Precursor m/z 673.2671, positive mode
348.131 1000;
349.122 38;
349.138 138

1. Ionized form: [2M+Na]+
2. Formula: C16H18F3N3O
3. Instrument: Bruker timsTOF Pro 2
4. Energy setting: 40 eV
